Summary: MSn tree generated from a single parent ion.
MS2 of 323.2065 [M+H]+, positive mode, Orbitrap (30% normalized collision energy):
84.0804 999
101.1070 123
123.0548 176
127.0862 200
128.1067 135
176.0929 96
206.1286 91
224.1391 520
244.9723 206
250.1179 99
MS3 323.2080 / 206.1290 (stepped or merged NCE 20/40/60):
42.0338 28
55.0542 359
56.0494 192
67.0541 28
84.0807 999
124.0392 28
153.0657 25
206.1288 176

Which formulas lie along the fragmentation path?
C16H27N4O3+, minus C5H11NO2 gives C11H16N3O+
1. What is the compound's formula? C16H26N4O3
2. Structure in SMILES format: Cc1cc(CC(=O)NC2CCN(C(=O)NC(C)(C)C)CC2)no1
